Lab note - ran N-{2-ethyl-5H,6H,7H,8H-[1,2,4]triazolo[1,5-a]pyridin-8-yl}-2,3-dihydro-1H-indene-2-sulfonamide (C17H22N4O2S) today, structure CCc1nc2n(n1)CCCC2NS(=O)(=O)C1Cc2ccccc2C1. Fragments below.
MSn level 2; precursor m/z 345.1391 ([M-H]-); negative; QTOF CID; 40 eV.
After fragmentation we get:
# dominant
96.057
# intermediate
64.971 123.067 165.114 229.075
# minor
229.081
Ion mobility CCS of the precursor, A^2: 184.1
